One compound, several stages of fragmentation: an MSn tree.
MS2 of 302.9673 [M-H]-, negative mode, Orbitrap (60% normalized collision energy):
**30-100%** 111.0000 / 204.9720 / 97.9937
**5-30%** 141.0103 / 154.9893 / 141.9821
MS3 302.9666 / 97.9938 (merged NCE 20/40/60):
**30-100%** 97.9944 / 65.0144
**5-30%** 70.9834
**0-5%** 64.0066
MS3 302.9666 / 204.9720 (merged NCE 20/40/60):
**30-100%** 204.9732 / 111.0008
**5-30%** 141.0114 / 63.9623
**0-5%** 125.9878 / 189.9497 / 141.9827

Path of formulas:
C10H8ClN2O3S2-, minus C7H6ClO3S gives C3H2N2S-
{"formula": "C10H9ClN2O3S2", "smiles": "COc1cc(S(=O)(=O)Nc2nccs2)ccc1Cl"}
